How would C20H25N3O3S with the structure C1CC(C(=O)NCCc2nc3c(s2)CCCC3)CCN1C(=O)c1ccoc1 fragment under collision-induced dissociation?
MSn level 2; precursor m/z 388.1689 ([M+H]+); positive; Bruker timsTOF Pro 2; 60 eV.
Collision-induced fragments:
**>30%** 166.0693; 95.0133
**5-30%** 154.0695; 138.0379; 79.0551
**<5%** 113.0428; 77.0396
